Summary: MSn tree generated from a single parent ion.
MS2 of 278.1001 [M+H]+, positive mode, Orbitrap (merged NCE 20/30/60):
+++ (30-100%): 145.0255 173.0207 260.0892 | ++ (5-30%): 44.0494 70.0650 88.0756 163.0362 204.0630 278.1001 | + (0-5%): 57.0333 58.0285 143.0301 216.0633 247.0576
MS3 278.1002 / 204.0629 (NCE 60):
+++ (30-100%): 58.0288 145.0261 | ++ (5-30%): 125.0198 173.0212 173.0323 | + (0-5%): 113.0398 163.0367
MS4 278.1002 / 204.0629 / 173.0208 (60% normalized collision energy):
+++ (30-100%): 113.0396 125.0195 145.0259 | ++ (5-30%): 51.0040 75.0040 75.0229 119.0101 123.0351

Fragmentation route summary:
C12H15F3NO3+, minus C3H6O2 gives C9H9F3NO+, minus CH5N gives C8H4F3O+
FORMULA	C12H14F3NO3
SMILES	N(C)(CC(O)CO)C(=O)c1ccc(C(F)F)c(F)c1
